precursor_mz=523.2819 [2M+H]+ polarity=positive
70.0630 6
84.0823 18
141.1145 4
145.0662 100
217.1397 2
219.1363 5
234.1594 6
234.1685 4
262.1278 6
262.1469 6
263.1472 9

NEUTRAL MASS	261.1365
FORMULA	C15H19NO3
FRAGMENTS	145.0662 C10H9O+, 84.0823 C5H10N+
SMILES	CCN(C(=O)c1ccc2c(c1)CCC2)C(C)C(=O)O
NAME	2-[1-(2,3-dihydro-1H-inden-5-yl)-N-ethylformamido]propanoic acid
INSTRUMENT	Bruker timsTOF Pro 2
COLLISION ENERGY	40 eV
